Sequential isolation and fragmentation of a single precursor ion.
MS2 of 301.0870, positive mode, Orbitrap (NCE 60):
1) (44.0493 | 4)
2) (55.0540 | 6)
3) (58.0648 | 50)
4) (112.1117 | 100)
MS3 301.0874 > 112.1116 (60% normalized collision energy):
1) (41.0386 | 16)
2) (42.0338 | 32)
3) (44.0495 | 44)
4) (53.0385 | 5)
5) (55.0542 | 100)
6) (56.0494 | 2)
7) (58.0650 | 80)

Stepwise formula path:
C14H19Cl2N2O+ -(C7H5Cl2NO)-> C7H14N+
Adduct: [M+H]+
Formula: C14H18Cl2N2O
Smiles: C1CCCCN(CC(=O)Nc2cc(Cl)cc(Cl)c2)C1
